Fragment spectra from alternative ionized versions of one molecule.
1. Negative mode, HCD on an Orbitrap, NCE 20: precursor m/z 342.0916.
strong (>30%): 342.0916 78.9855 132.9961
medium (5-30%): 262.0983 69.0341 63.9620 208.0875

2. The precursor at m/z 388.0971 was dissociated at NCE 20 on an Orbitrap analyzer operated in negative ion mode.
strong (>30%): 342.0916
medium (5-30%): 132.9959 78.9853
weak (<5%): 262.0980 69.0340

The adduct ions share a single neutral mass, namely 343.0989 from 342.0916 as [M-H]-; 343.0989 from 388.0971 as [M+HCOO]-.
{"formula": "C17H17N3O3S", "fragments": "from the [M-H]- precursor, 262.0983 C16H12N3O-, 208.0875 C13H10N3-, 132.9961 C4H5O3S-, 78.9855 CH3O2S-, 63.9620 O2S-", "smiles": "CS(=O)(=O)CCC(=O)Nc1ccc(-n2cnc3ccccc32)cc1"}
